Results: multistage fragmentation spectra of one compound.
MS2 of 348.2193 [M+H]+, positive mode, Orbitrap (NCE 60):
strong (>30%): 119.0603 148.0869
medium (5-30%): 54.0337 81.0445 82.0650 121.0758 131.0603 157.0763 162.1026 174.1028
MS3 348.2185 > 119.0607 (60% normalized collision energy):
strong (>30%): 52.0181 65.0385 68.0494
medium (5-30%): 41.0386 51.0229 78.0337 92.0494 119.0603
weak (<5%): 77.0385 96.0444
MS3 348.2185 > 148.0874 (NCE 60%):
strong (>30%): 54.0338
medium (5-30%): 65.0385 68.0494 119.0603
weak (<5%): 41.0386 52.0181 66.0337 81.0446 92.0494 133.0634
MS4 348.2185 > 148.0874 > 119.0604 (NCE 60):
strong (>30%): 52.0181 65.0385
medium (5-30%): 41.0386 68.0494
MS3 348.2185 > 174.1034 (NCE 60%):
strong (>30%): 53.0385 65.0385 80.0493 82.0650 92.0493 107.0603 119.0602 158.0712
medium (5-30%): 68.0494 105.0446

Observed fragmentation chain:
C21H26N5+ -(C14H19N3)-> C7H7N2+
C21H26N5+ -(C13H16N2)-> C8H10N3+ -(CH3N)-> C7H7N2+
C21H26N5+ -(C11H14N2)-> C10H12N3+
Determine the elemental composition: C21H25N5. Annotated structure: C1(c2nccc(N3CC(n4c(C(C)(C)C)nc5ccccc54)C3)n2)CC1.
